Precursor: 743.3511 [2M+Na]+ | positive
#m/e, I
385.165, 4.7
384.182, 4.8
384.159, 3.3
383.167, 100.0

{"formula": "C18H24N4O4", "rdbe": "9", "instrument": "Bruker timsTOF Pro 2", "collision_energy": "20 eV", "ccs": "280.4"}
